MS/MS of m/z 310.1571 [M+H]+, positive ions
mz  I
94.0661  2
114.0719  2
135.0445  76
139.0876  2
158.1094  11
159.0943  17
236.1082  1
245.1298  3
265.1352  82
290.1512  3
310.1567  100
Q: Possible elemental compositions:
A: C10H24ClN7S (-1.4 ppm), C15H20FN3O3 (+3.1 ppm), C15H23ClF3N (+8.8 ppm); 29 CHNOPSFCl formulas within 10 ppm
Q: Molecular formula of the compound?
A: C15H20FN3O3
Q: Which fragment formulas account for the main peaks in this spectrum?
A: 265.1352 C14H18FN2O2+; 159.0943 C7H12FN2O+; 135.0445 C8H7O2+
Q: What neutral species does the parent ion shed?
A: CH3NO (formamide (or NH3 + CO)) to 265.1352
Q: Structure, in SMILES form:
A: COc1ccc(C(=O)NCC2CC(F)CN2CC(N)=O)cc1
Q: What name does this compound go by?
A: N-{[(2S,4S)-1-(carbamoylmethyl)-4-fluoropyrrolidin-2-yl]methyl}-4-methoxybenzamide
Q: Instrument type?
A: Bruker timsTOF Pro 2
Q: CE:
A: 20 eV
Q: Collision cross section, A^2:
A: 172.3
